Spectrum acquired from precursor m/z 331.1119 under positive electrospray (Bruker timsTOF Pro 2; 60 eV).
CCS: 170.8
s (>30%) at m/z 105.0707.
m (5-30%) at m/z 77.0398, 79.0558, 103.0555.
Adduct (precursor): [M+H]+. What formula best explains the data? C17H18N2O3S. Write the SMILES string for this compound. Cc1ccccc1CN(C)S(=O)(=O)Cc1noc2ccccc12.
